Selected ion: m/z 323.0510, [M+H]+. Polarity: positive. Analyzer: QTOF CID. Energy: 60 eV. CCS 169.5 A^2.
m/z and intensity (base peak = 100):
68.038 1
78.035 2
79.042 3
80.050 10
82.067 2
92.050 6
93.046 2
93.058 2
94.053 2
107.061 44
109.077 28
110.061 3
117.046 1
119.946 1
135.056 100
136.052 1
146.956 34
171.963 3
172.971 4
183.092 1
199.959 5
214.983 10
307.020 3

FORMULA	C13H15BrN4O
FRAGMENTS	214.983 C7H8BrN2O+; 199.959 C6H5BrN2O+; 146.956 C3H4BrN2+; 135.056 C7H7N2O+; 109.077 C6H9N2+; 107.061 C6H7N2+; 92.050 C6H6N+; 80.050 C5H6N+
SMILES	Cc1ccncc1NC(=O)c1[nH]nc(C(C)C)c1Br
